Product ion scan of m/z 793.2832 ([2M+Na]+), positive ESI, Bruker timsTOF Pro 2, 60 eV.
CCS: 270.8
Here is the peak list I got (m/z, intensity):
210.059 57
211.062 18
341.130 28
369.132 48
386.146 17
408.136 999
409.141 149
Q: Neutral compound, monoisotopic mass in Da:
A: 385.1460
Q: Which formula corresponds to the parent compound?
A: C20H23N3O3S
Q: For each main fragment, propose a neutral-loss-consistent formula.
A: 210.059 C10H12NO2S+
Q: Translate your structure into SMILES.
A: Cc1nc(C2CCCOC2)sc1C(=O)N1Cc2ccccc2CC1C(N)=O
